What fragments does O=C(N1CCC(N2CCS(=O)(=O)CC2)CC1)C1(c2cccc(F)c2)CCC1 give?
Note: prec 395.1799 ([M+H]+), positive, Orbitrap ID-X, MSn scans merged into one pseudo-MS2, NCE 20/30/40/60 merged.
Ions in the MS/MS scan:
109.045 (100), 149.076 (87), 83.029 (26), 57.013 (13), 260.145 (13), 395.180 (13), 121.045 (12), 190.103 (11), 218.098 (10), 134.053 (9), 146.053 (9), 162.071 (9), 133.045 (8), 129.070 (7), 75.023 (7), 63.023 (6)
